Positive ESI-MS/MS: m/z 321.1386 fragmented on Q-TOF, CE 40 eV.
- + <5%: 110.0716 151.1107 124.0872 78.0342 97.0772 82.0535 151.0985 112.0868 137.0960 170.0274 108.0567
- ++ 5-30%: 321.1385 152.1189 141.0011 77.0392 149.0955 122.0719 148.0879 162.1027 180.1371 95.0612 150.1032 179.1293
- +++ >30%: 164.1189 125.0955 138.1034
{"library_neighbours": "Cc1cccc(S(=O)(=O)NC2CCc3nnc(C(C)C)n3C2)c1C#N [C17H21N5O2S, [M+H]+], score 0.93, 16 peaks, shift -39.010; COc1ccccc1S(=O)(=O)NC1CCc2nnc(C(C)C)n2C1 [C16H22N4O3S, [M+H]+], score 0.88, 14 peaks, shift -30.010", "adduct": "[M+H]+", "candidate_formulas": "C15H17F5N2 (+0.4 ppm), C15H20N4O2S (+2.0 ppm), C11H20N4O7 (-5.9 ppm), C8H23ClFN6O2P (+6.4 ppm), C10H18F2N8S (-9.4 ppm); 47 CHNOPSFCl formulas within 10 ppm", "formula": "C15H20N4O2S", "fragments": "164.1189 C9H14N3+, 152.1189 C8H14N3+, 138.1034 C7H12N3+", "diagnostic_ions": "77.0392 = phenyl", "rdbe": "8", "smiles": "CC(C)c1nnc2n1CC(NS(=O)(=O)c1ccccc1)CC2"}
